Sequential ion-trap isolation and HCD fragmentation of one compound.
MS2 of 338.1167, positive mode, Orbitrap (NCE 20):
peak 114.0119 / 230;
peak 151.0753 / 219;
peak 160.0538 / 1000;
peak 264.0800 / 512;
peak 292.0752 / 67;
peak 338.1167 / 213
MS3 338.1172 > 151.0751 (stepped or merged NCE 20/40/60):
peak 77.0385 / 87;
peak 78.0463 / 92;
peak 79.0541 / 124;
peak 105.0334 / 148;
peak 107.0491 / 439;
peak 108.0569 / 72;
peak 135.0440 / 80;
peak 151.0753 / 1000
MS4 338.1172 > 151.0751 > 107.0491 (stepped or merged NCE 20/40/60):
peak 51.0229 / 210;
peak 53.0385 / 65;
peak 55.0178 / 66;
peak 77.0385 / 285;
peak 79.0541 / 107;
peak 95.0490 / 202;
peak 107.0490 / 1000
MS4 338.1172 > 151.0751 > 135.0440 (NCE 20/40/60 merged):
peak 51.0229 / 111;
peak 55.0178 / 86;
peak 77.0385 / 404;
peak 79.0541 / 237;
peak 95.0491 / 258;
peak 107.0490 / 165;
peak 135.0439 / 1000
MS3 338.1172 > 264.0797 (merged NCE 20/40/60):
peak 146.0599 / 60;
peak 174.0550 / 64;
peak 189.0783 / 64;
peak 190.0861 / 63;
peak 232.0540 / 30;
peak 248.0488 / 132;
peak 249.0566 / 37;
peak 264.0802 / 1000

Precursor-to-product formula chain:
C15H20N3O4S+ -(C6H9N3O2S)-> C9H11O2+ -(C2H4O)-> C7H7O+
C15H20N3O4S+ -(C6H9N3O2S)-> C9H11O2+ -(CH4)-> C8H7O2+
C15H20N3O4S+ -(C3H6O2)-> C12H14N3O2S+
Question: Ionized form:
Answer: [M+H]+
Question: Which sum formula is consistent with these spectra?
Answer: C15H19N3O4S
Question: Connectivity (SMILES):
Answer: N(C(=O)Cc1ccc(OC)c(OC)c1)c1nnc(COCC)s1
